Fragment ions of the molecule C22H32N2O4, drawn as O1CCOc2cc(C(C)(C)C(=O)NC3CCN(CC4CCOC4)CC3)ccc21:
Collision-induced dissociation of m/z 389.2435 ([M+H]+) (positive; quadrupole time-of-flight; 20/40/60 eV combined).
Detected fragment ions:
mz,intensity
98.098,7
136.053,3
137.060,4
149.061,18
177.092,80
288.161,3
389.246,100
CCS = 199.5
